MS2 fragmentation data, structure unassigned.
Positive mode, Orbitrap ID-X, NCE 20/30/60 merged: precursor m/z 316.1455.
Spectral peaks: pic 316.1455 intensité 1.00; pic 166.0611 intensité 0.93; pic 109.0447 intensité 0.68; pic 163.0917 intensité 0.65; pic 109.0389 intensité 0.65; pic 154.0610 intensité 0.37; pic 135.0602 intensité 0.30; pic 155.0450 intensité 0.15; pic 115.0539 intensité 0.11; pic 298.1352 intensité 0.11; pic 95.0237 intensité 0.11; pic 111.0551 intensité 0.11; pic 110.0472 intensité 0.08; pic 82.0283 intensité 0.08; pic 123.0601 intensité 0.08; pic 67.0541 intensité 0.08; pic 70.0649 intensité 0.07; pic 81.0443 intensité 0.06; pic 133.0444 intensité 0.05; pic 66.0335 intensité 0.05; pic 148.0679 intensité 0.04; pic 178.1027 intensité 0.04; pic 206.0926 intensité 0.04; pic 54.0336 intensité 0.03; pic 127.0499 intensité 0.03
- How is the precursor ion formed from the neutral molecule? [M+H]+
- State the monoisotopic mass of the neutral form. 315.1383
- What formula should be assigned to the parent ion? C17H19FN3O2+
- Which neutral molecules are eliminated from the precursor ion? H2O (water) to 298.1352
- List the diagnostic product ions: 109.0447 = fluorobenzyl
- Determine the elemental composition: C17H18FN3O2
- Inferred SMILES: COc1nccc(C(=O)N2CCCC2Cc2cccc(F)c2)n1
